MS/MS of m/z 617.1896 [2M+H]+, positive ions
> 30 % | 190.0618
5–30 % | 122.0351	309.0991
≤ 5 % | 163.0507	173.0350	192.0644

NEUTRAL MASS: 308.0909
FORMULA: C16H12N4O3
FRAGMENTS: 309.0991 C16H13N4O3+, 190.0618 C9H8N3O2+
SMILES: N#Cc1cccc(OCc2ccoc2C(=O)Nc2cn[nH]c2)c1
INSTRUMENT: Bruker timsTOF Pro 2
COLLISION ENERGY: 40 eV
CCS: 249.0
